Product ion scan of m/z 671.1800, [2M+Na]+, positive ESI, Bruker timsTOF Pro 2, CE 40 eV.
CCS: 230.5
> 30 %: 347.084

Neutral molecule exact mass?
324.0944
Top-ranked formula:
C15H17FN2O3S
Rings/DBs:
8
